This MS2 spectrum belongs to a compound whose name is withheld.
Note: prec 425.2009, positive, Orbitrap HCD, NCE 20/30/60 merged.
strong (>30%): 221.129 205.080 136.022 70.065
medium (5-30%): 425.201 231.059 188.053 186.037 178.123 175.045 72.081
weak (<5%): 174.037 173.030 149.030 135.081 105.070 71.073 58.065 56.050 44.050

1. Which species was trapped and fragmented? [M+H]+
2. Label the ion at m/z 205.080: C11H13N2S+
3. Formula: C23H28N4O2S
4. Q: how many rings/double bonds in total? 12
5. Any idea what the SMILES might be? CN(C)CCOc1cccc(CNC(=O)N2CCCC2c2nc3ccccc3s2)c1
